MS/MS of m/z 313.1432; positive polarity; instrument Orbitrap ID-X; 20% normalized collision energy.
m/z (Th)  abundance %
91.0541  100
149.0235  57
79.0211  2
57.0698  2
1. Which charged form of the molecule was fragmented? [M+H]+
2. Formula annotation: C19H20O4
3. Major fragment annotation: 149.0235 C8H5O3+, 91.0541 C7H7+
4. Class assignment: Benzene and substituted derivatives / Benzoic acids and derivatives
5. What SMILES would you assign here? CCCCOC(=O)c1ccccc1C(=O)OCc1ccccc1
6. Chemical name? Benzyl butyl phthalate
